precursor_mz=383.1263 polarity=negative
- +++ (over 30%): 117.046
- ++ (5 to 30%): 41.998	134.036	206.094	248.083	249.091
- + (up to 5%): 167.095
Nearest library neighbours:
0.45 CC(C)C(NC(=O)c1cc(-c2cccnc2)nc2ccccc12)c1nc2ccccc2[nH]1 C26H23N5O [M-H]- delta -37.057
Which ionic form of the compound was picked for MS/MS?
[M-H]-
Possible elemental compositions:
C12H18FN10O2P (0.0 ppm), C21H16N6O2 (+0.3 ppm), C19H29O2PS2 (-2.8 ppm), C17H25Cl2F3N2 (-2.9 ppm), C11H23ClFN8O2P (-4.8 ppm); 64 CHNOPSFCl formulas within 5 ppm
Composition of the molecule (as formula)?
C21H16N6O2
Which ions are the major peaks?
248.083 C15H10N3O-; 134.036 C6H4N3O-; 117.046 C7H5N2-; 41.998 CNO-
Index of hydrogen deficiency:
17
Inferred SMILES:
O=C(Nc1cccc(Cn2nc3ccccn3c2=O)c1)c1ccc2cncn2c1
Instrument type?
Orbitrap ID-X
CE:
NCE 45
